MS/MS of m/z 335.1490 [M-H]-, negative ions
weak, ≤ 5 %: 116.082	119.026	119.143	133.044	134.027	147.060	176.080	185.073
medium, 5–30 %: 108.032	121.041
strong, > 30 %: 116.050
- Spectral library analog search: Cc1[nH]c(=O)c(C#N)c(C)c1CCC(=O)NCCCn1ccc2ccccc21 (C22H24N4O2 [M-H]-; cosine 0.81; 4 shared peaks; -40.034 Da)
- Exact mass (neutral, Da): 336.1586
- Formulas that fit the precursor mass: C16H23F3O4 (+4.3 ppm), C11H24N6O4S (-5.1 ppm), C19H20N4O2 (-7.0 ppm), C15H21FN6S (+9.0 ppm); 46 CHNOPSFCl formulas within 10 ppm
- Chemical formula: C19H20N4O2
- What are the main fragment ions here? 121.041 C6H5N2O-, 116.050 C8H6N-, 108.032 C5H4N2O-
- Resolved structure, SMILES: COc1ccc(N2CCN(C(=O)c3cc4ccccc4[nH]3)CC2)nc1
- MS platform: Bruker timsTOF Pro 2
- Energy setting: 60 eV
- CCS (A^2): 191.0
